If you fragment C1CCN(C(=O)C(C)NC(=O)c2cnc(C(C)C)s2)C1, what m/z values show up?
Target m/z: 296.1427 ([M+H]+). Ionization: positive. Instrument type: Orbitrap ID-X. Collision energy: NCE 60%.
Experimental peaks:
197.074|100
182.051|16
154.032|19
128.053|58
128.016|20
126.037|23
113.029|24
72.081|31
